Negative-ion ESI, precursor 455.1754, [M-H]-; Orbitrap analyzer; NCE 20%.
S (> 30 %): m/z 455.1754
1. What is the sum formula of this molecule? C24H21FN8O
